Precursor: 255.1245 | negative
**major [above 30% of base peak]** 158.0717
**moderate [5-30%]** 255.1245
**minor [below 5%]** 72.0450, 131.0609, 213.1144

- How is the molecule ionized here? [M-H]-
- Formula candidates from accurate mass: C14H16N4O (-2.5 ppm), C9H16F4N4 (+2.6 ppm), C13H20O5 (+2.7 ppm), C6H18ClFN8 (-3.6 ppm); 8 CHNOPSFCl formulas within 5 ppm
- Anyone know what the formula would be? C14H16N4O
- What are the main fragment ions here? 158.0717 C9H8N3-
- What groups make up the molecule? lactam; benzene ring; pyrimidine
- SMILES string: Cc1ccc2ncnc(NC3CC(=O)N(C)C3)c2c1
- Instrument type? Orbitrap ID-X
- Collision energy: NCE 30%
